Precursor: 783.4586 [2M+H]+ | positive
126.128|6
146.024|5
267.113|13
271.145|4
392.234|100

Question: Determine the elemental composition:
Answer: C24H29N3O2
Question: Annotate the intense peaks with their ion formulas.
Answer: 392.234 C24H30N3O2+, 271.145 C16H19N2O2+, 267.113 C16H15N2O2+, 146.024 C8H4NO2+, 126.128 C8H16N+
Question: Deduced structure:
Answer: O=C(NCCc1ccccc1)c1ccc(NC(=O)N2CCCC3(CC2)CC3)cc1
Question: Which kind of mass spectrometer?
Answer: Bruker timsTOF Pro 2
Question: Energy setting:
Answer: 20/40/60 eV combined
Question: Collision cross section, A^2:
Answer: 286.5
